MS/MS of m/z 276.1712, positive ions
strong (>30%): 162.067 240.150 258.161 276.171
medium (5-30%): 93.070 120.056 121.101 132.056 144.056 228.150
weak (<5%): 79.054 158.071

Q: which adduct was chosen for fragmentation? [M+H]+. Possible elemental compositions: C15H21N3O2 (+2.0 ppm), C12H22FN3O3 (-2.2 ppm), C14H26ClNO2 (-4.7 ppm), C10H22ClN7 (+5.1 ppm), C8H18FN9O (+7.6 ppm); 8 CHNOPSFCl formulas within 10 ppm. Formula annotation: C15H21N3O2. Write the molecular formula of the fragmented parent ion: C15H22N3O2+. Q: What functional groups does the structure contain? alcohol, nitrile, pyridine. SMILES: N#Cc1ccc(NC(CO)C(O)C2CCCCC2)nc1. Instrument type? Bruker timsTOF Pro 2. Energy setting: 20 eV. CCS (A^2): 171.6.
